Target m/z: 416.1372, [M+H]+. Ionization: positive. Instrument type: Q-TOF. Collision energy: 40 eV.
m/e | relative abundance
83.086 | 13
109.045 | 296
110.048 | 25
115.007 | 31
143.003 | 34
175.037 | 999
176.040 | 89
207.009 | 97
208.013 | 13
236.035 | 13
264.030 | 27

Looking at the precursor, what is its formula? C17H21F3N5O2S+. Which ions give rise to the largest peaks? 175.037 C8H6F3O+, 143.003 C3H3N4OS+, 115.007 C2H3N4S+. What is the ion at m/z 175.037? C8H6F3O+. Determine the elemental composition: C17H20F3N5O2S. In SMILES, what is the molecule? O=C(CSc1nnnn1C1CCCCC1)NCc1ccccc1OC(F)(F)F.
